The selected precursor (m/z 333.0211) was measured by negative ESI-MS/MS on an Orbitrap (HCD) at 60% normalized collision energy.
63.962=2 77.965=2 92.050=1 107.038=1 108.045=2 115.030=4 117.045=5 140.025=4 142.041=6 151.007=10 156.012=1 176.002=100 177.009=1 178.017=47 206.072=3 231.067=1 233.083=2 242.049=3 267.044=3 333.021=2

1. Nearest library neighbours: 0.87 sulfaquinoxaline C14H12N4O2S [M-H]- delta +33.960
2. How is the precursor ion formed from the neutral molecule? [M-H]-
3. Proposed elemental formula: C14H11ClN4O2S
4. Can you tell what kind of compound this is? Benzene and substituted derivatives / Benzenesulfonamides
5. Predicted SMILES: Nc1ccc(S(=O)(=O)Nc2cnc3c(Cl)cccc3n2)cc1
6. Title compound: Chlorsulfaquinoxaline
